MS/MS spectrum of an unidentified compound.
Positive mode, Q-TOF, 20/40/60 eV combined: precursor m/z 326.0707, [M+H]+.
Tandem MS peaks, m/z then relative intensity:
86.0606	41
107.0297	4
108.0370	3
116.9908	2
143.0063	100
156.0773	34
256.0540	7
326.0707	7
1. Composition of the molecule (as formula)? C14H13ClFN3O3
2. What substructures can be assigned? amide, benzene ring, morpholine, aryl fluoride, aryl chloride
3. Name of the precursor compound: 2-(2-chloro-6-fluorophenyl)-1-[3-(1,2,4-oxadiazol-3-yl)morpholin-4-yl]ethan-1-one
4. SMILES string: O=C(Cc1c(F)cccc1Cl)N1CCOCC1c1ncon1
